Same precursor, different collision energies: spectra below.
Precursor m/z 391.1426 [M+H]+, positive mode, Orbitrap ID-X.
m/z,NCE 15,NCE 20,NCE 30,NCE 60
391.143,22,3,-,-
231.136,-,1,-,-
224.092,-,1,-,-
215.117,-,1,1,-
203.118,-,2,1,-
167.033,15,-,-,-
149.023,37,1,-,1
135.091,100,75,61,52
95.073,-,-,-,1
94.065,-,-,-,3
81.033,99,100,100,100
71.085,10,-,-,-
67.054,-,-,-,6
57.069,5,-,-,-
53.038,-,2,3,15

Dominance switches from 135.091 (C8H11N2+) to 81.033 (C5H5O+) across the collision energy range.
Q: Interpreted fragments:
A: 135.091 C8H11N2+; 81.033 C5H5O+; 53.038 C4H5+
Q: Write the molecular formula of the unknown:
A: C18H22N4O4S
Q: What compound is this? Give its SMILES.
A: Cc1noc(C)c1S(=O)(=O)N(Cc1ccco1)Cc1nn(C)c2c1CCC2
